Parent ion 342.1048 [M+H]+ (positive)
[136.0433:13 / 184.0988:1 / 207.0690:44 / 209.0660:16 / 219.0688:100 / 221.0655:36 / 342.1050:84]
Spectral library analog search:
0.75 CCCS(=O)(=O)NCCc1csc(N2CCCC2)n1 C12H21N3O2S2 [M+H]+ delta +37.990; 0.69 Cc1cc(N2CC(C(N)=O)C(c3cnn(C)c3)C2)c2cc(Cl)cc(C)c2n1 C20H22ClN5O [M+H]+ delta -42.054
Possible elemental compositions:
C13H11N9O3 (-2.8 ppm), C15H20ClN3O2S (+3.1 ppm), C10H14F3N5O5 (+8.3 ppm), C13H19F3NO4P (-8.4 ppm); 78 CHNOPSFCl formulas within 10 ppm
Anyone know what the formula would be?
C15H20ClN3O2S
Ion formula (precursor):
C15H21ClN3O2S+
Key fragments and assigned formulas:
219.0688 C12H12ClN2+; 207.0690 C11H12ClN2+; 136.0433 C4H10NO2S+
Deduced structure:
N(CCS(C)(=O)=O)Cc1c(C)nn(-c2ccc(Cl)cc2)c1C
Annotated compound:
{[1-(4-chlorophenyl)-3,5-dimethyl-1H-pyrazol-4-yl]methyl}(2-methanesulfonylethyl)amine
Which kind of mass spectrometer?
Bruker timsTOF Pro 2
CE:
20 eV
Collision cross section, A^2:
174.6
